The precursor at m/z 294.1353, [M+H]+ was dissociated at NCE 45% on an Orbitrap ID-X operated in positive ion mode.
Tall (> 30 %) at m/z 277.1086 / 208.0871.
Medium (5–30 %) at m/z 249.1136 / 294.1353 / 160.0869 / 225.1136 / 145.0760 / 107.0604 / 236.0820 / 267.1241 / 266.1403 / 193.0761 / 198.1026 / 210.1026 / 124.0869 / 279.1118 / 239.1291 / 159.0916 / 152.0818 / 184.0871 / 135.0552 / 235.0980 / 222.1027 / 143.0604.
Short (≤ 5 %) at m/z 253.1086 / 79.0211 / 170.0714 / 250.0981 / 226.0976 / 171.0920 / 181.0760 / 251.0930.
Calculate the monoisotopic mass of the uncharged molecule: 293.1277. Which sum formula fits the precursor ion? C16H16N5O+. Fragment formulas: 277.1086 C16H13N4O+; 160.0869 C9H10N3+; 145.0760 C9H9N2+. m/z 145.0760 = C9H9N2+. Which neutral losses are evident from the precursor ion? H3N (ammonia) to 277.1086. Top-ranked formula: C16H15N5O. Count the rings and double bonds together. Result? 12. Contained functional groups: aniline nitrogen, benzene ring, pyrimidine. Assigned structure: Cc1ccc2ncnc(N3Cc4nc(C)[nH]c(=O)c4C3)c2c1.
